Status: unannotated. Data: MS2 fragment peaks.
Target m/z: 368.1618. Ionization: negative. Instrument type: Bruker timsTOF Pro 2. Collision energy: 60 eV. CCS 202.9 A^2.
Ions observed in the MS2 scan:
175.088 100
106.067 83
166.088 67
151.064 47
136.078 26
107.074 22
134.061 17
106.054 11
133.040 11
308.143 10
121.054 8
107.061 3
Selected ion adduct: [M-H]-. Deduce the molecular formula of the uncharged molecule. C20H23N3O4. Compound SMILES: C(=O)(OC)c1c(CC)[nH]c(C(=O)Nc2ccc(N3CCCC3=O)cc2)c1C.
